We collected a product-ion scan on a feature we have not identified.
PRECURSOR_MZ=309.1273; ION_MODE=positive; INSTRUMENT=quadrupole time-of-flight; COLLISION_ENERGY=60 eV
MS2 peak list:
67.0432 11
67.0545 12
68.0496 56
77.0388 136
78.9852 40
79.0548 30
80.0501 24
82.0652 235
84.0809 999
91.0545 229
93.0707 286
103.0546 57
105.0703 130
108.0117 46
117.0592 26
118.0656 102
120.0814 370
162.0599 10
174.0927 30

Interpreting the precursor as [M+H-CH3OH]+ gives M = 309.1273 + 31.0189, i.e. 340.1462 Da.
formula_candidates=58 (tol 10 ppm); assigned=C16H24N2O4S; error=+1.6 ppm; rdbe=6
Candidate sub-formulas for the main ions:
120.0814 C8H10N+, loss of C7H11NO3S
93.0707 C7H9+, loss of C8H12N2O3S
91.0545 C7H7+, loss of C8H14N2O3S; benzyl/tropylium
84.0809 C5H10N+, loss of C10H11NO3S; tetrahydropyridinium (piperidine type)
82.0652 C5H8N+, loss of C10H13NO3S
Proposed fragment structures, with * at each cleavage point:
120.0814 *Cc1ccccc1CN*
84.0809 *C1CCN(*)CC1
82.0652 *C1CCN(*)CC1
Solution: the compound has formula C16H24N2O4S and SMILES COCc1ccccc1CNC(=O)C1CCN(S(C)(=O)=O)CC1.
